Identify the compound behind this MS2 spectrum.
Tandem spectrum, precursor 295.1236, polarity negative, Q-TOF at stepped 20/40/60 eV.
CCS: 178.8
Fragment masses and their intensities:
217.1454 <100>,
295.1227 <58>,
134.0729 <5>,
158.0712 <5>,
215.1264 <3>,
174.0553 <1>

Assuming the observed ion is [M-H]-, M is 295.1236 + 1.0073 = 296.1309 Da.
Entry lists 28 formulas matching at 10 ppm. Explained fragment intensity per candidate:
C13H20N4O2S +0.6 ppm, 97%
C11H22FN2O4P +2.5 ppm, 99%
C14H21N2O3P +6.4 ppm, 97%
Explained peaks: C13H20N4O2S ties C11H22FN2O4P. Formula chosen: C13H20N4O2S (+0.6 ppm, RDBE 6).
Major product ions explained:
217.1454 C12H17N4-, loss of CH2O2S
158.0712 C9H8N3-, loss of C4H11NO2S
134.0729 C7H8N3-, loss of C6H11NO2S
Spectrum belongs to 3-cyclopropyl-5-[(3R,4R)-4-cyclopropyl-1-methanesulfonylpyrrolidin-3-yl]-1H-1,2,4-triazole (C13H20N4O2S); structure given as CS(=O)(=O)N1CC(c2nc(C3CC3)n[nH]2)C(C2CC2)C1.
